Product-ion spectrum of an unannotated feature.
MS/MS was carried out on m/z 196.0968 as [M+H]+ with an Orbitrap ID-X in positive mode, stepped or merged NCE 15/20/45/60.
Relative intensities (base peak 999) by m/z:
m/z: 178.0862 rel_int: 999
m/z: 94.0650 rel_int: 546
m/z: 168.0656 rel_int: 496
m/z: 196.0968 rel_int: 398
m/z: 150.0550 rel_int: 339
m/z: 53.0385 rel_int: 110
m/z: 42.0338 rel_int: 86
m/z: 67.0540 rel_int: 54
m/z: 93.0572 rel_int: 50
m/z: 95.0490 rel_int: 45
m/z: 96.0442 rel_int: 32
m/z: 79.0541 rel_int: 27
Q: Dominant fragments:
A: 178.0862 C10H12NO2+, 168.0656 C8H10NO3+, 94.0650 C6H8N+
Q: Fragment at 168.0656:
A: C8H10NO3+
Q: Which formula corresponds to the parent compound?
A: C10H13NO3
Q: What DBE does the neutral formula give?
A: 5
Q: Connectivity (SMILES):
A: c1(C(=O)O)c(C)cc(C)n(CC)c1=O
